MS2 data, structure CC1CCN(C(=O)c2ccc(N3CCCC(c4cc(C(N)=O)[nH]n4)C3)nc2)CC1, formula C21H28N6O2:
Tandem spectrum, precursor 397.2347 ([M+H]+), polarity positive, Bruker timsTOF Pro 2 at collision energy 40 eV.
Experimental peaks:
98.097 : 3
126.092 : 2
255.120 : 3
281.104 : 41
283.119 : 100
298.131 : 69
380.210 : 10
